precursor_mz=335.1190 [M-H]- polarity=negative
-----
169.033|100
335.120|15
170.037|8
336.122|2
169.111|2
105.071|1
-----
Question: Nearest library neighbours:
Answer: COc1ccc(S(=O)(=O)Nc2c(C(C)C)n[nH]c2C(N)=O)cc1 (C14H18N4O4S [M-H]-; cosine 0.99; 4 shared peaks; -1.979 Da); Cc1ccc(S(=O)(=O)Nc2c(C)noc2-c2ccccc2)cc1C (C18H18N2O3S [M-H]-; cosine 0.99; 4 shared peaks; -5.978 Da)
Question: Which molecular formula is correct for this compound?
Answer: C15H20N4O3S
Question: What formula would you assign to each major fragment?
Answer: 169.033 C8H9O2S-
Question: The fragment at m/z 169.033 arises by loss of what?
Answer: C7H10N4O
Question: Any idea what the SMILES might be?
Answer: CCc1cccc(S(=O)(=O)Nc2c(C(C)C)n[nH]c2C(N)=O)c1
Question: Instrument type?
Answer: Bruker timsTOF Pro 2
Question: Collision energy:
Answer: 20 eV
Question: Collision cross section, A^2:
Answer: 174.7
